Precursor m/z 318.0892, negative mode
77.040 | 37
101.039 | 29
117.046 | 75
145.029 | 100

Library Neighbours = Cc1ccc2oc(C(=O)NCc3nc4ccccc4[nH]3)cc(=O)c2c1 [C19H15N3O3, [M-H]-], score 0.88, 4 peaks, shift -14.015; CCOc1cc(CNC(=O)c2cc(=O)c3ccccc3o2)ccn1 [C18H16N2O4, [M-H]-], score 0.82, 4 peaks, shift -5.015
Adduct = [M-H]-
Neutral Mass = 319.0957
Formula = C18H13N3O3
Smiles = O=C(NCc1nc2ccccc2[nH]1)c1cc(=O)c2ccccc2o1
Instrument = Bruker timsTOF Pro 2
Collision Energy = 60 eV
Ccs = 177.3
